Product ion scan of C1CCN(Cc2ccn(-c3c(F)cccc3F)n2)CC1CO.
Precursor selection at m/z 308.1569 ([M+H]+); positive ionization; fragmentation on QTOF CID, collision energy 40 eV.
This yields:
140.0314 <0.08> 153.0395 <0.08> 166.0468 <0.04> 173.0516 <0.04> 193.0580 <1.00>[C10H7F2N2+]
Ion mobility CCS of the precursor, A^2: 169.5
